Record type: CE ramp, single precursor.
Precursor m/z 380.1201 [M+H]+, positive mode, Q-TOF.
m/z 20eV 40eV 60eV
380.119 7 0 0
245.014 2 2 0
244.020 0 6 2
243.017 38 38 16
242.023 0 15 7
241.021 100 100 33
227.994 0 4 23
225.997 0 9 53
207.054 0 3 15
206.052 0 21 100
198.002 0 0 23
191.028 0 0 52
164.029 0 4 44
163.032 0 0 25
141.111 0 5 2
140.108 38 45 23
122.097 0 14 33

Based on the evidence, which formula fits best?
C18H22ClN3O2S
Structure, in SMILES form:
COc1ccc(-c2csc(NC(=O)CCC3CCNCC3)n2)cc1Cl
What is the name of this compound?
N-[4-(3-chloro-4-methoxyphenyl)-1,3-thiazol-2-yl]-3-(piperidin-4-yl)propanamide
